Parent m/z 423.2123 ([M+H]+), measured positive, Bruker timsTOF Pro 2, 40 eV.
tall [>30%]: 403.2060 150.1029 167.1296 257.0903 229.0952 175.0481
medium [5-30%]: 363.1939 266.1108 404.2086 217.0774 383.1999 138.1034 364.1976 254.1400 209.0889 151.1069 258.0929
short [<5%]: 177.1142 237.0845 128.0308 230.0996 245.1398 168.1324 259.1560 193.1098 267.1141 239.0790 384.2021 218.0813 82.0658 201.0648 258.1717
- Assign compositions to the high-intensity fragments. 403.2060 C20H25F2N6O+; 167.1296 C8H15N4+; 150.1029 C8H12N3+
- Which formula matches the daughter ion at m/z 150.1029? C8H12N3+
- What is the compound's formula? C20H25F3N6O
- Ring/double-bond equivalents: 10
- 2D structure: O=C(NCc1nnc2n1CCCCC2)C1CCN(c2ccc(C(F)(F)F)cn2)CC1
